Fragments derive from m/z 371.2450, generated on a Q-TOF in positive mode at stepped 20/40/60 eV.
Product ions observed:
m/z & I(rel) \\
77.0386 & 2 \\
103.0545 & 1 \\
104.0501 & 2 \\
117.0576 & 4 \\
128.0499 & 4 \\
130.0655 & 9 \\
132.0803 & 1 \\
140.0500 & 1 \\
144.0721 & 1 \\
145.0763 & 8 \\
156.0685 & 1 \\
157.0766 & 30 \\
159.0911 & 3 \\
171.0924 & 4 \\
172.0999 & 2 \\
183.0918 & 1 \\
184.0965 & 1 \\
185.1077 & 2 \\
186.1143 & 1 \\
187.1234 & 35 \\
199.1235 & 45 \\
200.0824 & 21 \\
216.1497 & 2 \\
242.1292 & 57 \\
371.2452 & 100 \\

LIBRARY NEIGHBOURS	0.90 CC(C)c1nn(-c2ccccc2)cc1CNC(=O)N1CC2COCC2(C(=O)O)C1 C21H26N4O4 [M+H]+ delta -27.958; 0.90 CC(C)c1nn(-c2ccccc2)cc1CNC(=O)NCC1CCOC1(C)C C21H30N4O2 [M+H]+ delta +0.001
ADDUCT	[M+H]+
CANDIDATE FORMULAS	C15H36Cl2N6 (-0.3 ppm), C13H32ClFN8O (+1.5 ppm), C21H30N4O2 (+2.3 ppm), C19H29F3N4 (+8.9 ppm); 36 CHNOPSFCl formulas within 10 ppm
FORMULA	C21H30N4O2
PRECURSOR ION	C21H31N4O2+
SMILES	CC(C)c1nn(-c2ccccc2)cc1CNC(=O)NC1CCOC(C)(C)C1
NAME	1-(2,2-dimethyloxan-4-yl)-3-{[1-phenyl-3-(propan-2-yl)-1H-pyrazol-4-yl]methyl}urea
